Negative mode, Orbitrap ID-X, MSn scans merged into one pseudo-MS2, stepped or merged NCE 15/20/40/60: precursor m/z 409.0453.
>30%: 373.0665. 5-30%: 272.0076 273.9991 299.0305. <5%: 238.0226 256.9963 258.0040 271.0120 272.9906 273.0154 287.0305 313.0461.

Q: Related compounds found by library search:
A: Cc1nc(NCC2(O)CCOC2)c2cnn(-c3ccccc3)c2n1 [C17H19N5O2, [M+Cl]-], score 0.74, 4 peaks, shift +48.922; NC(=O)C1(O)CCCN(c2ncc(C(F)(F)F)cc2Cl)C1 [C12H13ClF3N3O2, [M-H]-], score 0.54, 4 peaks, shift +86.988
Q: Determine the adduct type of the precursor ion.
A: [M+Cl]-
Q: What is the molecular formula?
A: C15H14ClF3N4O2
Q: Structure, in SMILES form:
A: Cc1[nH]c2c(N3CCOC(CO)C3)c(C#N)c(C(F)(F)F)nc2c1Cl
